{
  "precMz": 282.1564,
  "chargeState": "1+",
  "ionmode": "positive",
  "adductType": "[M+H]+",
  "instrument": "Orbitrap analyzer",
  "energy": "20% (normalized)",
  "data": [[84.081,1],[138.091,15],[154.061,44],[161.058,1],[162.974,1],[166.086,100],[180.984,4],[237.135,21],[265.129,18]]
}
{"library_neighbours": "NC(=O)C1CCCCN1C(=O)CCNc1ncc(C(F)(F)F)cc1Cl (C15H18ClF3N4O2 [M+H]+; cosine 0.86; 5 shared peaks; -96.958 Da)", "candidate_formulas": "C12H19N5O3 (+1.2 ppm), C12H27NO2S2 (+2.9 ppm), C9H20FN5O4 (-2.9 ppm), C7H20ClN9O (+4.2 ppm), C10H24N3O4P (-4.7 ppm); 6 CHNOPSFCl formulas within 5 ppm", "formula": "C12H19N5O3", "groups": "amide, piperidine", "smiles": "Cn1cnn(CCC(=O)N2CCCCC2C(N)=O)c1=O"}
